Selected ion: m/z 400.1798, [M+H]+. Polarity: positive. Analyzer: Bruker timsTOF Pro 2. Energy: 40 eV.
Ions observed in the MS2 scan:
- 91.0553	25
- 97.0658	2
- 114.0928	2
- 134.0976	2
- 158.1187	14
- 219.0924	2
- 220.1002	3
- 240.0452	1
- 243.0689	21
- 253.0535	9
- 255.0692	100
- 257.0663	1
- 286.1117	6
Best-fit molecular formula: C22H26ClN3O2. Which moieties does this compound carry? alcohol; tertiary amine; benzene ring; imidazole; aryl chloride. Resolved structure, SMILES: CN(Cc1nc2cc(Cl)ccc2n1Cc1ccccc1)C1(CO)CCOCC1.
